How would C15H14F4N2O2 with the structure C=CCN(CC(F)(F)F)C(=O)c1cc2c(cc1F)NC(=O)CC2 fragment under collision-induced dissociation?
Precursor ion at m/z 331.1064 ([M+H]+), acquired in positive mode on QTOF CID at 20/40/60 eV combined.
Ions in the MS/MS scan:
109.045: 3.6;
122.041: 3.7 = C7H5FN+;
135.048: 5.8 = C8H6FN+;
136.056: 14.2 = C8H7FN+;
150.036: 7.4 = C8H5FNO+;
162.059: 3.0 = C9H7FN2+;
164.051: 12.1 = C9H7FNO+;
192.046: 100.0 = C10H7FNO2+;
273.065: 4.9 = C12H9F4N2O+;
331.107: 44.3 = C15H15F4N2O2+
